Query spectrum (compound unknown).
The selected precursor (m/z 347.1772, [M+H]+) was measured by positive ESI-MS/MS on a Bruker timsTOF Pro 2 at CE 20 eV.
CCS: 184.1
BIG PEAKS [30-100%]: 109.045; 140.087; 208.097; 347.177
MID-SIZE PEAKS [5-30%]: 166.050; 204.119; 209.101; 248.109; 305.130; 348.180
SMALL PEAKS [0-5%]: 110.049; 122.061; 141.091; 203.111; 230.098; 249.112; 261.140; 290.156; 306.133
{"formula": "C19H23FN2O3", "smiles": "Cc1[nH]c(C(=O)N(C)Cc2ccccc2F)c(C)c1C(=O)OC(C)C"}
